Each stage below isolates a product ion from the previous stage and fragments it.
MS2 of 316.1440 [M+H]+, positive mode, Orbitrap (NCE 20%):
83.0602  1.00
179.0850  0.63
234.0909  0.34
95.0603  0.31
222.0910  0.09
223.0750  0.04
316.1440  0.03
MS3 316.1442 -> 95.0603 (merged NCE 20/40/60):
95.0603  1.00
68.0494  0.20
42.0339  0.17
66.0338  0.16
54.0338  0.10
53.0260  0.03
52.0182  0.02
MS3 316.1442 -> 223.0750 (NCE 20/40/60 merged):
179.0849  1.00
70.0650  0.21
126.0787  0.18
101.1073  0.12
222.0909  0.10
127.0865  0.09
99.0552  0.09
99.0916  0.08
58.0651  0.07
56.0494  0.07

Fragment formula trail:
C12H22N5O3S+ -(C7H15N3O3S)-> C5H7N2+
- Molecular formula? C12H21N5O3S
- Exam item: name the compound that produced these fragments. 4-methanesulfonyl-N-[(3-methyl-1H-pyrazol-4-yl)methyl]-1,4-diazepane-1-carboxamide
- Which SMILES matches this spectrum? Cc1[nH]ncc1CNC(=O)N1CCCN(S(C)(=O)=O)CC1
